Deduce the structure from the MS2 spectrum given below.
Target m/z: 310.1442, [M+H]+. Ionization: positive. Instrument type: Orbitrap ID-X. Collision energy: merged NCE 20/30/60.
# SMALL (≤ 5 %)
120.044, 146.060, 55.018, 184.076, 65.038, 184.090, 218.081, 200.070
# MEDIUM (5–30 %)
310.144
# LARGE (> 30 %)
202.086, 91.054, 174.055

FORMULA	C19H19NO3
SMILES	O=c1c(CCCOCc2ccccc2)c(O)[nH]c2ccccc12
